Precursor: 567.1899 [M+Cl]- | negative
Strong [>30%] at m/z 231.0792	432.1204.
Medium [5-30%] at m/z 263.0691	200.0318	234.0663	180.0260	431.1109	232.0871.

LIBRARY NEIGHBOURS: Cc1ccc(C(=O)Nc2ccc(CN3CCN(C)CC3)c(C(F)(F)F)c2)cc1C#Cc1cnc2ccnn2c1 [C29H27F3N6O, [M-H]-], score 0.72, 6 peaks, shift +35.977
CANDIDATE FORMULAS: C22H33F5N2O7 (-0.6 ppm), C29H27F3N6O (+1.2 ppm), C20H38F5O8P (-3.7 ppm); 201 CHNOPSFCl formulas within 5 ppm
FORMULA: C29H27F3N6O
SMILES: Cc1ccc(C(=O)Nc2ccc(CN3CCN(C)CC3)c(C(F)(F)F)c2)cc1C#Cc1cnc2[nH]ncc2c1
INSTRUMENT: Orbitrap ID-X
COLLISION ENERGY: NCE 60
